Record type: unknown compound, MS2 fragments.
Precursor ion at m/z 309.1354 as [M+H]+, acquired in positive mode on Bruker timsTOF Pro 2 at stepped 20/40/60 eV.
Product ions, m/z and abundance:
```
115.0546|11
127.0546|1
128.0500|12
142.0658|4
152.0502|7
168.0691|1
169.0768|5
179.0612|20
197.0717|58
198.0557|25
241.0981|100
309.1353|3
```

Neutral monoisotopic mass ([M+H]+): 309.1354 - 1.0073 = 308.1281 Da
At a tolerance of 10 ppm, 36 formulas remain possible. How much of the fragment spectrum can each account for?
C9H18ClFN8O +1.7 ppm, 79%
C8H18FN8O2P +2.2 ppm, 100%
C17H16N4O2 +2.6 ppm, 100%
C14H20ClF3N2 +4.6 ppm, 41%
C10H13FN10O +7.6 ppm, 49%
Tied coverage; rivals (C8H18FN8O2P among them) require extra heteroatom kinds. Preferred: C17H16N4O2, +2.6 ppm, RDBE 12.
Explaining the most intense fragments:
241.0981 C14H13N2O2+, loss of C3H4N2
198.0557 C12H8NO2+, loss of C5H9N3
197.0717 C12H9N2O+, loss of C5H8N2O
179.0612 C12H7N2+, loss of C5H10N2O2
169.0768 C11H9N2+, loss of C6H8N2O2
152.0502 C11H6N+, loss of C6H11N3O2
142.0658 C10H8N+, loss of C7H9N3O2
Annotated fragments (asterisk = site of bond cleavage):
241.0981 *CCNC(=O)c1ccc(-c2ccccc2)[nH]c1=O
198.0557 *C(=O)c1ccc(-c2ccccc2)[nH]c1=O
Compound: O=C(NCCn1ccnc1)c1ccc(-c2ccccc2)[nH]c1=O; Formula: C17H16N4O2
